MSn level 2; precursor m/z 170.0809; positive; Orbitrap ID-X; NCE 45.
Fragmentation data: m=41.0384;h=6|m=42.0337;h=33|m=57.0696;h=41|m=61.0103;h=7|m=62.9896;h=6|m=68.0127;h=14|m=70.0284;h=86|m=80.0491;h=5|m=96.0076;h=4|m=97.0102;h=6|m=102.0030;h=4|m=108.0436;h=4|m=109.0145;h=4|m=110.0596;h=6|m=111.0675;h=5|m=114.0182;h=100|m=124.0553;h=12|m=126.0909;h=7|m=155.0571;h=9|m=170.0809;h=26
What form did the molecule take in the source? [M+H]+. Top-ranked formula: C8H11NO3. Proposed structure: CC(C)(C)c1ocnc1C(=O)O.
